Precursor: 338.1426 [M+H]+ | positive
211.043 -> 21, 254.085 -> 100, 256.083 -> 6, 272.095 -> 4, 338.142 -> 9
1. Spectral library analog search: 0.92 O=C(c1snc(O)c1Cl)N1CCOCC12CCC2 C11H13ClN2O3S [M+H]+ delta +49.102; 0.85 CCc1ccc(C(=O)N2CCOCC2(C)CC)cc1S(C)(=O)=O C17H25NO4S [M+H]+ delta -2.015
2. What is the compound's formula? C17H23NO4S
3. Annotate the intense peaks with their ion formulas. 272.095 C12H18NO4S+; 254.085 C12H16NO3S+; 211.043 C10H11O3S+
4. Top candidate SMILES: CC1(C)Cc2cccc(S(=O)(=O)N3CCOCC34CCC4)c2O1
5. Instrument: Bruker timsTOF Pro 2
6. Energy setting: 20 eV
7. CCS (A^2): 169.3
